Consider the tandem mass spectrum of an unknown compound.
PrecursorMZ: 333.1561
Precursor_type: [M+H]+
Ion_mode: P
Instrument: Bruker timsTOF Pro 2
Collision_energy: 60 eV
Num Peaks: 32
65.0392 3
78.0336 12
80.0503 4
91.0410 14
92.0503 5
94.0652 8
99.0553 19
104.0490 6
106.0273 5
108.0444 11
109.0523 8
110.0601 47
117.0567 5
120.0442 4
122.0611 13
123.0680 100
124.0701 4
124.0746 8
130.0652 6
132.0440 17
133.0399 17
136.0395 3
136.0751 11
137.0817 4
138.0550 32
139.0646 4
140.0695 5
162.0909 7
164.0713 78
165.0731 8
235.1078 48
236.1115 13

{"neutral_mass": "332.1485", "precursor_ion": "C16H21N4O4+", "fragments": "164.0713 C9H10NO2+; 138.0550 C7H8NO2+; 132.0440 C8H6NO+; 122.0611 C7H8NO+; 110.0601 C6H8NO+; 108.0444 C6H6NO+; 99.0553 C4H7N2O+; 78.0336 C5H4N+", "formula": "C16H20N4O4", "rdbe": "9", "smiles": "COc1cc(C2OCCCC2NC(=O)Nc2cc(C)on2)ccn1"}
